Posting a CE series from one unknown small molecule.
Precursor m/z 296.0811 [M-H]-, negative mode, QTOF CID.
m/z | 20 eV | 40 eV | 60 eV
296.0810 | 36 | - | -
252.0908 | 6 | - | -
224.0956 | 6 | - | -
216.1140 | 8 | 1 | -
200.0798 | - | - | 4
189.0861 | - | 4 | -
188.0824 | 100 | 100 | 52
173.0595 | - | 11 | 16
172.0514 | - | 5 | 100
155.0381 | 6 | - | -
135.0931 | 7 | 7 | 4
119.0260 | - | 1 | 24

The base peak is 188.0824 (C10H10N3O-) when the collision energy is low and 172.0514 (C9H6N3O-) when it is high.
Q: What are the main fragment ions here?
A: 188.0824 C10H10N3O-, 172.0514 C9H6N3O-
Q: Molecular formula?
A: C13H16ClN3O3
Q: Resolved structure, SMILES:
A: CC(C)c1ncc(Cl)c(C(=O)NC2(C(=O)O)CCC2)n1
Q: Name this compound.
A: 1-[5-chloro-2-(propan-2-yl)pyrimidine-4-amido]cyclobutane-1-carboxylic acid
